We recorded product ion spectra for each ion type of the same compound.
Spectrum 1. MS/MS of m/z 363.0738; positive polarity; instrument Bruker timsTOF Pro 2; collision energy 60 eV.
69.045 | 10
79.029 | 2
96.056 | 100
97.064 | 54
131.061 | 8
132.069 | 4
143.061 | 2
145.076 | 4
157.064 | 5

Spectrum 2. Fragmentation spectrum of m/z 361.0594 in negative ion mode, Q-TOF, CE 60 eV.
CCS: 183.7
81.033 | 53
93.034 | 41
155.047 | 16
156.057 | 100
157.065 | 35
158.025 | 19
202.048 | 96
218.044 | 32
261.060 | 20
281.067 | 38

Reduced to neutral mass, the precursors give 362.0665 from 363.0738 as [M+H]+; 362.0667 from 361.0594 as [M-H]-.
Which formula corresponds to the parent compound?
C13H13F3N4O3S
Label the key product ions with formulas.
from the [M+H]+ precursor, 96.056 C4H6N3+; 69.045 C3H5N2+
Putative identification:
4-[(1-methyl-1H-pyrazol-3-yl)sulfamoyl]-N-(2,2,2-trifluoroethyl)benzamide
Proposed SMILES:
Cn1ccc(NS(=O)(=O)c2ccc(C(=O)NCC(F)(F)F)cc2)n1
